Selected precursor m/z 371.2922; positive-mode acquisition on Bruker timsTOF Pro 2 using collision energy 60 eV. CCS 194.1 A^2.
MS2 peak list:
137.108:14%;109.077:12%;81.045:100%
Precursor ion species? [M+H]+
Parent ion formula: C21H35N6+
Key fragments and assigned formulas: 137.108 C8H13N2+; 109.077 C6H9N2+; 81.045 C4H5N2+
Precursor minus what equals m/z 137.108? C13H22N4
MolecularFormula: C21H34N6
Does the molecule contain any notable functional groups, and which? secondary amine, tertiary amine, piperidine, imidazole, pyrazole
Deduced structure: CCn1ccnc1CN(Cc1cnn(CC(C)C)c1)C1CC12CCNCC2
